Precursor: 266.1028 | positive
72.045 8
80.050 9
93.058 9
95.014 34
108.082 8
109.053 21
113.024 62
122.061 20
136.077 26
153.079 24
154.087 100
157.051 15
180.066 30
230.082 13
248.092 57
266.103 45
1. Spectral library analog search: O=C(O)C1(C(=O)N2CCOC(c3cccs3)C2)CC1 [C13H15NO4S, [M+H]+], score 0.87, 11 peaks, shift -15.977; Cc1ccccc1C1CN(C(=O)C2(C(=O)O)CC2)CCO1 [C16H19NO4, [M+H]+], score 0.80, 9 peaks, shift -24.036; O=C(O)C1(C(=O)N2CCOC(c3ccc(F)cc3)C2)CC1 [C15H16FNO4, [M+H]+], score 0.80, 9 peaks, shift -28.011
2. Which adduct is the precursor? [M+H]+
3. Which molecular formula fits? C13H15NO5
4. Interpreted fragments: 248.092 C13H14NO4+, 180.066 C9H10NO3+, 154.087 C8H12NO2+, 153.079 C8H11NO2+, 136.077 C8H10NO+, 113.024 C5H5O3+, 109.053 C6H7NO+, 95.014 C5H3O2+
5. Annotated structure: O=C(O)C1(C(=O)N2CCOC(c3ccco3)C2)CC1
6. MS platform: Bruker timsTOF Pro 2
7. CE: 20/40/60 eV combined
8. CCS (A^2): 155.0
